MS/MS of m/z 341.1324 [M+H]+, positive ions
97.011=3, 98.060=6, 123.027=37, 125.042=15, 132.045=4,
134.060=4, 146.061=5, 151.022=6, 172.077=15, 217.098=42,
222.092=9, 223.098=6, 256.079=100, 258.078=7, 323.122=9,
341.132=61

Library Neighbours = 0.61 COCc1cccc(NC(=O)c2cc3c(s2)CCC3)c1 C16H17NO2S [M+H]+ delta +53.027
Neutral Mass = 340.1245
Candidate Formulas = C16H21FN2O3S (-1.7 ppm), C19H20N2O2S (+1.7 ppm), C13H23Cl2FN4O (+5.4 ppm), C11H16F4N6O2 (-5.8 ppm); 69 CHNOPSFCl formulas within 10 ppm
Formula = C19H20N2O2S
Fragments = 256.079 C15H14NOS+, 217.098 C12H13N2O2+, 172.077 C11H10NO+, 125.042 C7H9S+, 123.027 C7H7S+
Smiles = s1ccc(C2CC2)c1C(=O)Nc1cccc(CN2CCCC2=O)c1
Instrument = Bruker timsTOF Pro 2
Collision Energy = 20 eV
Ccs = 178.6
